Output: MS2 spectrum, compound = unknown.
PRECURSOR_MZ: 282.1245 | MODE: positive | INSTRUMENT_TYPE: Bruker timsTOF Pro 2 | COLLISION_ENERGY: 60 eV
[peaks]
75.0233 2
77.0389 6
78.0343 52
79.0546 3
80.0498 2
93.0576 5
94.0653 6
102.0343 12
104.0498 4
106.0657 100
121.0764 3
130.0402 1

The [M+H]+ assignment implies a neutral mass of 282.1245 - 1.0073 = 281.1172 Da.
21 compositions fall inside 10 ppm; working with C16H15N3O2 (+2.8 ppm; RDBE 11).
Product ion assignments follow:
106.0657 C7H8N+, loss of C9H8N2O2
102.0343 C7H4N+, loss of C9H12N2O2
94.0653 C6H8N+, loss of C10H8N2O2
78.0343 C5H4N+, loss of C11H12N2O2
77.0389 C6H5+, loss of C10H11N3O2; phenyl
Structure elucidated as c1cc(OCC(=O)NCCc2ccccn2)ccc1C#N; its formula is C16H15N3O2.
